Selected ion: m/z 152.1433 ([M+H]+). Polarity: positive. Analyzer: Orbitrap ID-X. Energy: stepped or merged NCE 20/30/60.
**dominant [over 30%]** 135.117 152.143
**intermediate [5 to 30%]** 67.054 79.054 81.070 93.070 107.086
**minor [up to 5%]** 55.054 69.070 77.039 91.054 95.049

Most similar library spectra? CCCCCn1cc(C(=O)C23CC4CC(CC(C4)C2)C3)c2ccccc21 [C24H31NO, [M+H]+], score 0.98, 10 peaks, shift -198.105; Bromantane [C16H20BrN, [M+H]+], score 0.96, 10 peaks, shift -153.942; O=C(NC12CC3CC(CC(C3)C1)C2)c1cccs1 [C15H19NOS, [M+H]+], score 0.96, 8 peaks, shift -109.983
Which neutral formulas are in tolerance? C10H17N (-0.5 ppm)
Give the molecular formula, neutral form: C10H17N
Molecular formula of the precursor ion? C10H18N+
What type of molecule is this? Organonitrogen compounds / Amines
What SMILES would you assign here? NC12CC3CC(CC(C3)C1)C2
Proposed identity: amantadine
